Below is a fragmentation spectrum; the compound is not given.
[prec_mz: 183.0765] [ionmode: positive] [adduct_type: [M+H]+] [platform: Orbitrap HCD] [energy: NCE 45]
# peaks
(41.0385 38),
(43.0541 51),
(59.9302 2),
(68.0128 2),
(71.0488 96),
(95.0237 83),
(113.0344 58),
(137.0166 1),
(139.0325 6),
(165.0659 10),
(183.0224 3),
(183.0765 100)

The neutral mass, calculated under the [M+H]+ assumption, is 183.0765 - 1.0073 = 182.0692 Da.
Considering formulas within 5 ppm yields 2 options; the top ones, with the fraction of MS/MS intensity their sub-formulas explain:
C8H10N2O3 +0.4 ppm, 97%
C6H12F2N2S +1.6 ppm, 26%
For C8H10N2O3, m/z 71.0488 corresponds to C4H7O+; C6H12F2N2S offers no such fragment.
Formula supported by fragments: C8H10N2O3, +0.4 ppm, RDBE 5.
Fragments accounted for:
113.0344 C4H5N2O2+, loss of C4H6O
95.0237 C4H3N2O+, loss of C4H8O2
71.0488 C4H7O+, loss of C4H4N2O2
43.0541 C3H7+, loss of C5H4N2O3
41.0385 C3H5+, loss of C5H6N2O3
What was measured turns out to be n1cn(C2CCOC2)cc1C(=O)O, i.e. C8H10N2O3.
